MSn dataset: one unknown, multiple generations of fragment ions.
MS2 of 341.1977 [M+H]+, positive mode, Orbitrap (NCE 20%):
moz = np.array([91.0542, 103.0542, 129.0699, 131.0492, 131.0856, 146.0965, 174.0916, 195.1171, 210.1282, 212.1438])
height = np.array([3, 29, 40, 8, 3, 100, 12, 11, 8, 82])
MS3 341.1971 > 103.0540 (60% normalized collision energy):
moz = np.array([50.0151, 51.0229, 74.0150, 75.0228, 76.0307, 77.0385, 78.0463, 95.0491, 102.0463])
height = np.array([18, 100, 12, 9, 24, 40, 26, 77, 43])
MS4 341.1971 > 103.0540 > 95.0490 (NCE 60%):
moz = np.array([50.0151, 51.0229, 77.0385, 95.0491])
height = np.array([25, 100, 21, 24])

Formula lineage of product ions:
C19H25N4O2+ -(C11H18N4O2)-> C8H7+
Q: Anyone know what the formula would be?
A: C19H24N4O2
Q: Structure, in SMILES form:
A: O=C(NC1CC1)C(c1ccccc1)n1cc(C2(O)CCCCC2)nn1
